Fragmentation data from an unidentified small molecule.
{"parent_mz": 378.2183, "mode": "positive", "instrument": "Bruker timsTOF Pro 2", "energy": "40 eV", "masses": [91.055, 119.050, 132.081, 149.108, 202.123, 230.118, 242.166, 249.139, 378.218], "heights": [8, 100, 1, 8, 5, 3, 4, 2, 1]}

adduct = [M+H]+
formula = C23H27N3O2
smiles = Cc1ccc(C(=O)N2CCCC(C(=O)Nc3cc4c(cn3)CCCC4)C2)cc1
